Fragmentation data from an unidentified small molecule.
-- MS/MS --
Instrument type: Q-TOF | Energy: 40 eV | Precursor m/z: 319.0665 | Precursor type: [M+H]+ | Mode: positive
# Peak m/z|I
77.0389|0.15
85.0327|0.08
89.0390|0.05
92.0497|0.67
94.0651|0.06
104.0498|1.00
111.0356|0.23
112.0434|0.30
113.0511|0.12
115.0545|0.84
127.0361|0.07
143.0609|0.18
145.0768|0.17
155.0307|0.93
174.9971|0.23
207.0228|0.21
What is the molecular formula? C14H11FN4O2S. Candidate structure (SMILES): O=S(=O)(Nc1ccncc1F)c1cnn(-c2ccccc2)c1.
